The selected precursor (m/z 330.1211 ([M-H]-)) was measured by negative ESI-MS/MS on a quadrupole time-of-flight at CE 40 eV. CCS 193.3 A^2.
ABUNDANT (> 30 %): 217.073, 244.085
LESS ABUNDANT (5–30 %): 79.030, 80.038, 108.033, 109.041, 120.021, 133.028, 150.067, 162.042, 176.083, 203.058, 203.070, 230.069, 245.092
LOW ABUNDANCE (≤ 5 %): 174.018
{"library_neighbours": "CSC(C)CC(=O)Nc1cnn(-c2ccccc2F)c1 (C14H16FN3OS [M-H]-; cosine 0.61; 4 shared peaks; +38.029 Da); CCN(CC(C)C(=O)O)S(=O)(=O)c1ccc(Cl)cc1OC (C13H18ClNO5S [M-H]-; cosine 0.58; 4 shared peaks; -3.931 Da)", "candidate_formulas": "C15H17N5O4 (+1.0 ppm), C12H18FN5O5 (-2.5 ppm), C9H19F2N5O6 (-5.9 ppm), C13H14FN9O (-6.5 ppm); 52 CHNOPSFCl formulas within 10 ppm", "formula": "C15H17N5O4", "rdbe": "10", "groups": "carboxylic acid; amide", "smiles": "CC(C)C(NC(=O)c1cnc(C(=O)O)cn1)c1nc(C2CC2)no1"}
